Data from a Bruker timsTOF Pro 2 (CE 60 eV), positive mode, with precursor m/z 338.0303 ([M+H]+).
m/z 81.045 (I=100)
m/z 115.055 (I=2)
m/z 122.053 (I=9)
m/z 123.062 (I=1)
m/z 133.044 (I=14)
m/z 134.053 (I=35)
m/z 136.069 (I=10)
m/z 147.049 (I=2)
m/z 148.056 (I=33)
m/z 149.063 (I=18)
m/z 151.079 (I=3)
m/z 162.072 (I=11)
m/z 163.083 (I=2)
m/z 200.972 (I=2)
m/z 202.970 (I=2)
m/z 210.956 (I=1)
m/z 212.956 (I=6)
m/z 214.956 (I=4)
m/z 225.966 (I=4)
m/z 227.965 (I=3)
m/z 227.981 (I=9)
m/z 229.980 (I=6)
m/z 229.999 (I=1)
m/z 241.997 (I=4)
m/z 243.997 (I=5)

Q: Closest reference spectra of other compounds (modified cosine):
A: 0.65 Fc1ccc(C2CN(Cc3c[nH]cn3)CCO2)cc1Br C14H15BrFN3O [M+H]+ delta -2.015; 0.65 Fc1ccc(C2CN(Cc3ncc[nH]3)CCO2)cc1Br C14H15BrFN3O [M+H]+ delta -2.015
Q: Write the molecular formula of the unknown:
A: C14H13BrFN3O
Q: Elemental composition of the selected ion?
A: C14H14BrFN3O+
Q: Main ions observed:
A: 227.981 C9H8BrFN+, 162.072 C10H9FN+, 149.063 C9H8FN+, 148.056 C9H7FN+, 136.069 C9H9F+, 134.053 C9H7F+, 133.044 C9H6F+, 81.045 C4H5N2+
Q: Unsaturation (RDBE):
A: 9
Q: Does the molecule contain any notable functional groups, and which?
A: amide; benzene ring; pyrazole; aryl fluoride; aryl bromide
Q: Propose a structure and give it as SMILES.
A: O=C(Cn1cccn1)N1CCc2c(Br)ccc(F)c2C1
